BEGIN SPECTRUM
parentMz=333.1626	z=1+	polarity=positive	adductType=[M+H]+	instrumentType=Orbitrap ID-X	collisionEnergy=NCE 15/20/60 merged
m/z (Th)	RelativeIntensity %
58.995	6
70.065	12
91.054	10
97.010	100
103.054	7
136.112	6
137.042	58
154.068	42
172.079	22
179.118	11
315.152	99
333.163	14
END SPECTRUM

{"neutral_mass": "332.1558", "precursor_ion": "C18H25N2O2S+", "fragments": "315.152 C18H23N2OS+; 172.079 C8H14NOS+; 154.068 C8H12NS+; 137.042 C8H9S+; 97.010 C5H5S+", "neutral_losses": "H2O (water) to 315.152", "diagnostic_ions": "91.054 = benzyl/tropylium", "formula": "C18H24N2O2S", "rdbe": "8", "groups": "alcohol, urea, benzene ring, thiophene", "smiles": "CC(O)(CNC(=O)NCCCc1ccccc1)Cc1ccsc1"}
